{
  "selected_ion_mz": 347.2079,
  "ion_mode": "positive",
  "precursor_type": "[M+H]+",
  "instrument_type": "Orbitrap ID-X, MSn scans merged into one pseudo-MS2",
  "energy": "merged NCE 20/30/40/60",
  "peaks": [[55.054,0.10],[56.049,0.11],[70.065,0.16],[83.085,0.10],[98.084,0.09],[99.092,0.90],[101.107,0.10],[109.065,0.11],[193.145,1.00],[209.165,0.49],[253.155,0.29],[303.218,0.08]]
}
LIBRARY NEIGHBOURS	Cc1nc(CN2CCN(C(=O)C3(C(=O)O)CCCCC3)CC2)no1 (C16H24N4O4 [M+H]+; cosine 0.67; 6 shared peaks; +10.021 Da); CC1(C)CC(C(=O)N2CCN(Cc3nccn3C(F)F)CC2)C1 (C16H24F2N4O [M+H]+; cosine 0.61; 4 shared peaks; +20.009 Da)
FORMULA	C18H26N4O3
PRECURSOR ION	C18H27N4O3+
SMILES	O=C(O)C(C(=O)N1CCN(CCc2cnccn2)CC1)C1CCCC1
